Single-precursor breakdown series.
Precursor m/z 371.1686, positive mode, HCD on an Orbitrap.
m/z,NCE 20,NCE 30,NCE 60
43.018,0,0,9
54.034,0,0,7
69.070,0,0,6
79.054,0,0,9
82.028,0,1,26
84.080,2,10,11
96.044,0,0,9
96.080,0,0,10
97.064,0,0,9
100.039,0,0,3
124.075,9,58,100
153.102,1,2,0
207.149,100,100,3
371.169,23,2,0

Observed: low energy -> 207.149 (C12H19N2O+) base peak; high energy -> 124.075 (C7H10NO+) base peak.
1. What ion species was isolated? [M+H]+
2. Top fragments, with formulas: 207.149 C12H19N2O+, 124.075 C7H10NO+, 96.080 C6H10N+, 84.080 C5H10N+, 82.028 C4H4NO+
3. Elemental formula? C17H21F3N4O2
4. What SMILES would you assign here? CC(C)c1ocnc1CN1CCC(Oc2nccc(C(F)(F)F)n2)CC1
